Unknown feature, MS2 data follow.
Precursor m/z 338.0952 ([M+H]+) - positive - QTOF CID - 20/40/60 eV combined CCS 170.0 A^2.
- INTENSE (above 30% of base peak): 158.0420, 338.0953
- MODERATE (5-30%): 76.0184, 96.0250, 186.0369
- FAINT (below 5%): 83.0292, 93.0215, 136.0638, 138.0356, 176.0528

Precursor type [M+H]+; M(neutral) = 338.0952 - 1.0073 = 337.0879 Da.
Mass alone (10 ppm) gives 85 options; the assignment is C15H13F2N3O4, error +1.5 ppm, RDBE 10.
Proposed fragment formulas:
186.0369 C8H6F2NO2+, loss of C7H8N2O2
158.0420 C7H6F2NO+, loss of C8H8N2O3
93.0215 C5H3NO+, loss of C10H11F2N2O3
76.0184 C5H2N+, loss of C10H12F2N2O4
Output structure CN(C(=O)c1cc(OCC(F)F)ccn1)c1ccc([N+](=O)[O-])cc1, formula C15H13F2N3O4.
